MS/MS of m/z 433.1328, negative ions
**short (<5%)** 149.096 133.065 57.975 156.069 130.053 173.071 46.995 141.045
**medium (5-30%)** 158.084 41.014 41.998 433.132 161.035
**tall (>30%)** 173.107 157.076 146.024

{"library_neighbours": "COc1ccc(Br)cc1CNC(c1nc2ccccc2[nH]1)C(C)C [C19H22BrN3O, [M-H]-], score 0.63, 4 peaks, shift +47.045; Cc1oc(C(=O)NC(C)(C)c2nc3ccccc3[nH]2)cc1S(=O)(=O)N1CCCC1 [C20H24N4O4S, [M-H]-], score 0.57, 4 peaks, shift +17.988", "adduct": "[M-H]-", "neutral_mass": "434.1413", "candidate_formulas": "C17H25Cl2FN6O2 (+0.2 ppm), C23H22N4O3S (-2.7 ppm), C22H30Cl2F2S (-2.9 ppm), C13H26N2O14 (+3.9 ppm), C23H20ClFN6 (-4.9 ppm); 114 CHNOPSFCl formulas within 5 ppm", "formula": "C23H22N4O3S", "fragments": "161.035 C8H5N2O2-, 146.024 C8H4NO2-, 41.998 CNO-", "groups": "thioether; benzene ring; pyrimidine", "smiles": "CSc1nc(Oc2cc(C)cc(C(C)C)c2)cc(-n2[nH]c(=O)c3ccccc3c2=O)n1", "instrument": "Orbitrap ID-X, MSn scans merged into one pseudo-MS2", "collision_energy": "NCE 20/40/45/60 merged"}
